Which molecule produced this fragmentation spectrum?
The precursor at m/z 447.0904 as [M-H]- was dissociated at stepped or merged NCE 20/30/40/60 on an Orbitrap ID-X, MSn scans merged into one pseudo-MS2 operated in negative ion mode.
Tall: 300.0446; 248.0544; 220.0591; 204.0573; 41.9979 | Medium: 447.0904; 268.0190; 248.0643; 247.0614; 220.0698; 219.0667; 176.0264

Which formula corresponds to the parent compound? C20H21ClN4O4S. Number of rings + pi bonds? 12. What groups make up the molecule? methoxy, sulfonamide, benzene ring, pyridine, aryl chloride. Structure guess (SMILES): COc1ccc(Cl)cc1S(=O)(=O)NC1(c2nc(-c3ccncc3)no2)CCCCC1.
